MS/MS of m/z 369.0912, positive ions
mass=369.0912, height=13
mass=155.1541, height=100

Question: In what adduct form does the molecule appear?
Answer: [M+H]+
Question: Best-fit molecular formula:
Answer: C15H21BrN4O2
Question: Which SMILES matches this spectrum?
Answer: N1(CC(C)C)CCN(Cc2nnc(-c3ccc(Br)o3)o2)CC1
Question: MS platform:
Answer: Orbitrap ID-X
Question: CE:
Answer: NCE 20
